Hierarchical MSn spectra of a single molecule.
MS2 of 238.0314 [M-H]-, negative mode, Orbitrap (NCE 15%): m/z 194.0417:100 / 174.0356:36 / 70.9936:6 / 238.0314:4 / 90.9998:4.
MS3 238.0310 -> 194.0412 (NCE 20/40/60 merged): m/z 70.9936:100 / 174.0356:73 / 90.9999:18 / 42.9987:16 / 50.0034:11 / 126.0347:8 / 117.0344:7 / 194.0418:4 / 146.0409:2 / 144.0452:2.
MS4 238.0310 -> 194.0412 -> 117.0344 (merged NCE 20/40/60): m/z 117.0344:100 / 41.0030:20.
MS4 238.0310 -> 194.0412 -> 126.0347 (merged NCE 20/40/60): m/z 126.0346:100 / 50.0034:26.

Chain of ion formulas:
C11H6F2NO3- -(CO2)-> C10H6F2NO- -(CH2F2O)-> C9H4N-
formula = C11H7F2NO3
smiles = O=C(O)c1oc(-c2ccccc2)nc1C(F)F
